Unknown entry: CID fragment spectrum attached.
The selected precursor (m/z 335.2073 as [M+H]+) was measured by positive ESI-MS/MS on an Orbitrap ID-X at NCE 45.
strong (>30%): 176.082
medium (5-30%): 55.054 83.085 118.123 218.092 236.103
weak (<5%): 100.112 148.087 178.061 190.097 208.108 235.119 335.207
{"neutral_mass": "334.2005", "precursor_ion": "C17H27N4O3+", "fragments": "218.092 C11H12N3O2+; 176.082 C9H10N3O+; 118.123 C6H16NO+; 83.085 C6H11+; 55.054 C4H7+", "formula": "C17H26N4O3", "rdbe": "7", "groups": "amide; alcohol; pyrazole; pyrimidine", "smiles": "CCC(C)C(CO)NC(=O)CCc1c(C)nc2cc(=O)[nH]n2c1C"}
